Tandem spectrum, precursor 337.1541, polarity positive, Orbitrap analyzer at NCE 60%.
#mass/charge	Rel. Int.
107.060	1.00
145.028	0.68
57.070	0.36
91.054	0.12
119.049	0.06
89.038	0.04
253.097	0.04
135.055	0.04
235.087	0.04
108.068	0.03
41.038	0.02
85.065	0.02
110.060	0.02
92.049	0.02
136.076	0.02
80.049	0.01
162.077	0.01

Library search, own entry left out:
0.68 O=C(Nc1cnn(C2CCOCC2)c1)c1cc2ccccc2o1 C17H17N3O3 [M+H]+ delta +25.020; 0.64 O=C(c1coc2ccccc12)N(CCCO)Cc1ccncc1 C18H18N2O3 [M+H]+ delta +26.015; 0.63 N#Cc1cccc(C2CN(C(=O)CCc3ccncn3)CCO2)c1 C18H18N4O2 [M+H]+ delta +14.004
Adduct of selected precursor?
[M+H]+
Assigned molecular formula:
C20H20N2O3
Annotate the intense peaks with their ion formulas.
145.028 C9H5O2+, 107.060 C6H7N2+, 57.070 C4H9+
Structure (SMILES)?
CC(C)CC(=O)Nc1ccc(NC(=O)c2cc3ccccc3o2)cc1
Compound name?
N-{4-[(3-methylbutanoyl)amino]phenyl}-1-benzofuran-2-carboxamide
